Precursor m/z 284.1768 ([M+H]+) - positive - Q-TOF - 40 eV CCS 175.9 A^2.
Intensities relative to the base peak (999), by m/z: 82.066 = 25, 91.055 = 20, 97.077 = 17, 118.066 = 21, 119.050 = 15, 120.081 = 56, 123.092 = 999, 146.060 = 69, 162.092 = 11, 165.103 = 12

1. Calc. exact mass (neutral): 283.1685
2. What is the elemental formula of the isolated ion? C17H22N3O+
3. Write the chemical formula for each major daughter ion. 146.060 C9H8NO+; 123.092 C7H11N2+; 120.081 C8H10N+
4. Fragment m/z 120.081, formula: C8H10N+
5. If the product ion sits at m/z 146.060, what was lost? C8H14N2
6. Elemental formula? C17H21N3O
7. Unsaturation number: 9
8. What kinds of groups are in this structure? amide; benzene ring; pyrazole
9. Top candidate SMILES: Cc1n[nH]c(C)c1C(C)CC(=O)N1Cc2ccccc2C1
